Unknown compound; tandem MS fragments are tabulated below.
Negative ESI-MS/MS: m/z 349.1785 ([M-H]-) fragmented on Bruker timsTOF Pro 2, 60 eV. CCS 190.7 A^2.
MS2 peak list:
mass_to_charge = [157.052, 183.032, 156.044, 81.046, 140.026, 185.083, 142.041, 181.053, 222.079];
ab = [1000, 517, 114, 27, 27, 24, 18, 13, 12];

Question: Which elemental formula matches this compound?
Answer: C19H22N6O
Question: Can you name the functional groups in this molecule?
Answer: amide, nitrile, benzene ring, imidazole, pyrazole
Question: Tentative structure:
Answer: c1c(C#N)ccc2c1nc(NC(=O)c1cc(C)n(C(C)CC)n1)n2CC
Question: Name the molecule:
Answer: 1-(butan-2-yl)-N-(5-cyano-1-ethyl-1H-1,3-benzodiazol-2-yl)-5-methyl-1H-pyrazole-3-carboxamide
